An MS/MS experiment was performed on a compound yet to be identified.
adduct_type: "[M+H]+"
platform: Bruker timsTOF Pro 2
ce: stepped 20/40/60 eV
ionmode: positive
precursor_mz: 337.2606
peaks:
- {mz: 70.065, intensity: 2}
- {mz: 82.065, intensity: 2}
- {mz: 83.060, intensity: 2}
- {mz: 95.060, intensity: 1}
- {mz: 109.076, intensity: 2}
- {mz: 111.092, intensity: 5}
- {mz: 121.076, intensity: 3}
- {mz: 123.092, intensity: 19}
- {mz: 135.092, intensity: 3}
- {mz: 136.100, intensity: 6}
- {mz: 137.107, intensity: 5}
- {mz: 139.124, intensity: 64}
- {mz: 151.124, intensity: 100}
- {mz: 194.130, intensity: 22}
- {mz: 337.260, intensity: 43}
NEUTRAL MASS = 336.2525
PRECURSOR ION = C18H33N4O2+
FRAGMENTS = 194.130 C10H16N3O+; 151.124 C9H15N2+; 139.124 C8H15N2+; 137.107 C8H13N2+; 136.100 C8H12N2+; 135.092 C8H11N2+; 123.092 C7H11N2+; 111.092 C6H11N2+
FORMULA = C18H32N4O2
RDBE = 5
GROUPS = methoxy, urea, pyrazole
NAME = 1-[(3,5-diethyl-1-methyl-1H-pyrazol-4-yl)methyl]-3-(3-methoxy-2,2,4-trimethylcyclobutyl)urea
SMILES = CCc1nn(C)c(CC)c1CNC(=O)NC1C(C)C(OC)C1(C)C
